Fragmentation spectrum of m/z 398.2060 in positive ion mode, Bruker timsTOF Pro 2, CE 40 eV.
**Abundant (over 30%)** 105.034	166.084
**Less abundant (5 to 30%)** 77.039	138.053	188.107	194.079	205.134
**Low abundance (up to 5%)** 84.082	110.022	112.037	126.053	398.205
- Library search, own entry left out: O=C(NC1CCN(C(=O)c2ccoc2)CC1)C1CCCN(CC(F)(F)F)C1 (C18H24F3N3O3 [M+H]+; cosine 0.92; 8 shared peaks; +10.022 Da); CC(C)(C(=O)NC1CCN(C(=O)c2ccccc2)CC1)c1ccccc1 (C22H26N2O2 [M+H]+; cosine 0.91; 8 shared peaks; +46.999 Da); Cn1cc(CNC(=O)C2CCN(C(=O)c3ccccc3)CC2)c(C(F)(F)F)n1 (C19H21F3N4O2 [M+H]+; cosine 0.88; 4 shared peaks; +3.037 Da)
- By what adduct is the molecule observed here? [M+H]+
- Candidate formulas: C20H26F3N3O2 (+2.5 ppm), C18H23N9O2 (+3.2 ppm), C16H33FN3O3PS (+5.8 ppm), C17H35NO5S2 (+7.7 ppm), C14H32ClN7O2S (-9.9 ppm); 75 CHNOPSFCl formulas within 10 ppm
- So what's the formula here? C20H26F3N3O2
- What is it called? N-(1-benzoylpiperidin-4-yl)-1-(2,2,2-trifluoroethyl)piperidine-3-carboxamide
- Inferred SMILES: C1(C(=O)NC2CCN(C(=O)c3ccccc3)CC2)CCCN(CC(F)(F)F)C1
